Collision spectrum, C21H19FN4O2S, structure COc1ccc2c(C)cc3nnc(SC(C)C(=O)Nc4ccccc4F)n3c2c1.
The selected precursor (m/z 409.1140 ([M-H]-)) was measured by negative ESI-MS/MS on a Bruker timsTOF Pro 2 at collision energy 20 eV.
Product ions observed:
> 176.0171 0.05 = C9H6NOS-;
> 196.0232 0.07;
> 212.0842 0.03;
> 244.0550 1.00 = C12H10N3OS-;
> 321.1160 0.19;
> 343.1199 0.07;
> 389.1082 0.25 = C21H17N4O2S-;
> 409.1150 0.19 = C21H18FN4O2S-
